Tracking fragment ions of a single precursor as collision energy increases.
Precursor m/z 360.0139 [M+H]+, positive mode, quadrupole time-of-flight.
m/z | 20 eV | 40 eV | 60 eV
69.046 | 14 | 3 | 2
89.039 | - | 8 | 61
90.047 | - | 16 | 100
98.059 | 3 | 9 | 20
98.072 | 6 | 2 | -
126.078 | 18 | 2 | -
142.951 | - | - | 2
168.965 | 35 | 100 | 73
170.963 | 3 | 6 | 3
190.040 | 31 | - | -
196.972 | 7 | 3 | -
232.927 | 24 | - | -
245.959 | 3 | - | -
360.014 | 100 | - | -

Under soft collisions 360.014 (C11H15BrN5O2S+) leads; under hard collisions 90.047 (C7H6+) leads.
Formula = C11H14BrN5O2S
Smiles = Cc1ccc(Br)cc1S(=O)(=O)N(C)Cc1nnn(C)n1
Name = 5-bromo-N,2-dimethyl-N-[(2-methyl-2H-1,2,3,4-tetrazol-5-yl)methyl]benzene-1-sulfonamide
